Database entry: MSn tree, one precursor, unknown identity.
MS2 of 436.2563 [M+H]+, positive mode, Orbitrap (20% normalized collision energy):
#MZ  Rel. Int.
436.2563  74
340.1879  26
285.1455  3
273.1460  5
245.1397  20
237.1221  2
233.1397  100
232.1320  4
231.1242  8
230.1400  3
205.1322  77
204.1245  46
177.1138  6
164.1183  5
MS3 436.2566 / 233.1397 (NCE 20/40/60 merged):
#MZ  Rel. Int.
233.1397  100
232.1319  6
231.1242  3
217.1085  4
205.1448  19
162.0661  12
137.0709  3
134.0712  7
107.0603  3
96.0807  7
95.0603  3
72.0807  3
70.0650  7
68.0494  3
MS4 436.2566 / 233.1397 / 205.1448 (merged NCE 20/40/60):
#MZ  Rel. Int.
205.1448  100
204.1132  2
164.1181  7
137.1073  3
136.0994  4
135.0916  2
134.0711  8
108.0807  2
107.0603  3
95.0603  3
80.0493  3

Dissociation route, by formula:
C22H30N9O+, minus C10H13N5 gives C12H17N4O+, minus CO gives C11H17N4+
Formula	C22H29N9O
Smiles	CN(C(=O)c1ccc(N2CCCC2)nn1)C1CN(c2ccc3nnc(C(C)(C)C)n3n2)C1
